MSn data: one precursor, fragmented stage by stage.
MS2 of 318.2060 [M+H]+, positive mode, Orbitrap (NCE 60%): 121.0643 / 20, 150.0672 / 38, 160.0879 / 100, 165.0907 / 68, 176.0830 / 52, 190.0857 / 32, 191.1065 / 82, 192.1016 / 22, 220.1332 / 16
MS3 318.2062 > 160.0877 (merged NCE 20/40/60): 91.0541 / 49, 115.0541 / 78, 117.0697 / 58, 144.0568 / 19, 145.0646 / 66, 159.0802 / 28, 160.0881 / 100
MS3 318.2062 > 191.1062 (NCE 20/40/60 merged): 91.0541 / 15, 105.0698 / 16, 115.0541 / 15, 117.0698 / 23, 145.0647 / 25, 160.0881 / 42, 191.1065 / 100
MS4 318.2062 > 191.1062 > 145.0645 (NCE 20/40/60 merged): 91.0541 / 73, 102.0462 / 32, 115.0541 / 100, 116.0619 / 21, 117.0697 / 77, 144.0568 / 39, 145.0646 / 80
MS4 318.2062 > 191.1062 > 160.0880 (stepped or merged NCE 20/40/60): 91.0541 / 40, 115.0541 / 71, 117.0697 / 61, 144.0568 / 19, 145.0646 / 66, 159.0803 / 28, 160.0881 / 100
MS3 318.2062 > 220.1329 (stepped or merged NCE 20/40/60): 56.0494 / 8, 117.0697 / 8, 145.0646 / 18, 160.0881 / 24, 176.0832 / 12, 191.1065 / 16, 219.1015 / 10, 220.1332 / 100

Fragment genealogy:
C19H28NO3+ -(C8H16NO2)-> C11H12O+
C19H28NO3+ -(C7H13NO)-> C12H15O2+ -(C2H6O)-> C10H9O+
C19H28NO3+ -(C7H13NO)-> C12H15O2+ -(CH3O)-> C11H12O+
C19H28NO3+ -(C6H10O)-> C13H18NO2+
FORMULA	C19H27NO3
SMILES	O(C)c1cc2c(cc1OC)C1CC(=O)C(CCCC)CN1CC2
